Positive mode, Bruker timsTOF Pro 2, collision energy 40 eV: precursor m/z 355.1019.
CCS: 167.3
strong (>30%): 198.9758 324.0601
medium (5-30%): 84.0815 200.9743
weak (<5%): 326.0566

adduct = [M+H]+
neutral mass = 354.0943
formula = C16H23BrN2O2
neutral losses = CH5N (methylamine) to 324.0601
smiles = CNCC1CCCN1C(=O)CCc1ccc(OC)c(Br)c1
